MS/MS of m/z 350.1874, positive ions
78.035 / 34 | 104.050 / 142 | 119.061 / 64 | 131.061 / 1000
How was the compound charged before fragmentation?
[M+H]+
Elemental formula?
C21H23N3O2
Main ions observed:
131.061 C8H7N2+, 119.061 C7H7N2+, 78.035 C5H4N+
Name:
4-(4-methylphenyl)-N-({pyrazolo[1,5-a]pyridin-3-yl}methyl)oxane-4-carboxamide
Tentative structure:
Cc1ccc(C2(C(=O)NCc3cnn4ccccc34)CCOCC2)cc1
Which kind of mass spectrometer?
Bruker timsTOF Pro 2
Collision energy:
stepped 20/40/60 eV
Collision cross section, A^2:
187.0
